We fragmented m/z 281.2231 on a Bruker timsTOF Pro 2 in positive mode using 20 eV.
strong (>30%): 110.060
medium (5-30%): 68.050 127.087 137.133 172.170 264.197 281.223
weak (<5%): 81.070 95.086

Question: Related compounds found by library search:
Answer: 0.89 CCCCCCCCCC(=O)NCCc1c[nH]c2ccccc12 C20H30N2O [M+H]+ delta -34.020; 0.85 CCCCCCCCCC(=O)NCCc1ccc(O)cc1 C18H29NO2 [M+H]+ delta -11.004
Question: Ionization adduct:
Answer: [M+H]+
Question: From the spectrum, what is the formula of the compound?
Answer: C16H28N2O2
Question: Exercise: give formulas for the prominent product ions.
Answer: 264.197 C16H26NO2+; 127.087 C6H11N2O+; 110.060 C6H8NO+
Question: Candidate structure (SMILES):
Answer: Cc1noc(C)c1CNC1(CO)CC(C)CC(C)(C)C1
